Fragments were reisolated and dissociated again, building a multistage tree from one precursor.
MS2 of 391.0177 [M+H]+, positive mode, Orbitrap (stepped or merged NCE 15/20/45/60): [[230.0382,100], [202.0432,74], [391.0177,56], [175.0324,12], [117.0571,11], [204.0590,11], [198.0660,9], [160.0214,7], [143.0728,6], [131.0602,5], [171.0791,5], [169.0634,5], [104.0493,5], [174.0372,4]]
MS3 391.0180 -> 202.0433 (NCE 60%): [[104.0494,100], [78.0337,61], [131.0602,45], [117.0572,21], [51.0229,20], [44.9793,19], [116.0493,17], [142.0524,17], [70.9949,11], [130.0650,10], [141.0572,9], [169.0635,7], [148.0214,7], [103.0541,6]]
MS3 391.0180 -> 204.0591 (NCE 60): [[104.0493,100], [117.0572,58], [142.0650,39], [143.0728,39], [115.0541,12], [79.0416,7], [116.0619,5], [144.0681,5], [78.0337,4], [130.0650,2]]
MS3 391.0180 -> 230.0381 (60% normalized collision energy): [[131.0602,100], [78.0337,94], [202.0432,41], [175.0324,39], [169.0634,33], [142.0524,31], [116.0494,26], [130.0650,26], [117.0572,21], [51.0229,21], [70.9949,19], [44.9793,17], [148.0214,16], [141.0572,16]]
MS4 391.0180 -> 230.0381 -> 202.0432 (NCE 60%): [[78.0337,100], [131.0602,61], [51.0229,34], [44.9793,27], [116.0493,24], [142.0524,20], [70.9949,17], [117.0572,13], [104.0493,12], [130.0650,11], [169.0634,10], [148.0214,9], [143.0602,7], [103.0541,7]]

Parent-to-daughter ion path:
C17H13Cl2N4OS+ -(C7H5Cl2NO)-> C10H8N3S+
C17H13Cl2N4OS+ -(C7H3Cl2NO)-> C10H10N3S+
C17H13Cl2N4OS+ -(C6H5Cl2N)-> C11H8N3OS+ -(CO)-> C10H8N3S+
1. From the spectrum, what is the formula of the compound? C17H12Cl2N4OS
2. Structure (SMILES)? O=C(CSc1ccc(-c2cccnc2)nn1)Nc1cc(Cl)ccc1Cl
